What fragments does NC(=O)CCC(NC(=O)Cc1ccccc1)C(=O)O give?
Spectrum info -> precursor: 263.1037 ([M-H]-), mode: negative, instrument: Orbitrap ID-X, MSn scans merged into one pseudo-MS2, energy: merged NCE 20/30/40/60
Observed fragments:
**Weak, up to 5%** 82.030; 125.035; 67.030
**Medium, 5 to 30%** 109.041; 128.035; 263.103; 84.045; 58.030; 101.072; 74.024
**Strong, over 30%** 145.062; 127.051; 41.998
